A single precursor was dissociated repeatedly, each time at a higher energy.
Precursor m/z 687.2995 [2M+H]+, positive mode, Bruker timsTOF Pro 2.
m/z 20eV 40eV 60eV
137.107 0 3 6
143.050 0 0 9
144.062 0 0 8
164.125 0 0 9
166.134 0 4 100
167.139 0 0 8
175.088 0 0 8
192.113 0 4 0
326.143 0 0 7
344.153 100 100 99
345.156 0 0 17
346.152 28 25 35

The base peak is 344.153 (C19H23ClN3O+) when the collision energy is low and 166.134 (C9H16N3+) when it is high.
Q: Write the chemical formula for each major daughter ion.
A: 344.153 C19H23ClN3O+, 166.134 C9H16N3+
Q: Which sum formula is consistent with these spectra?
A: C19H22ClN3O
Q: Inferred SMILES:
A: Cc1cc(C2CCCN(C(=O)C3CC3c3cccc(Cl)c3)C2)n[nH]1
Q: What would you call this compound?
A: 1-[2-(3-chlorophenyl)cyclopropanecarbonyl]-3-(5-methyl-1H-pyrazol-3-yl)piperidine
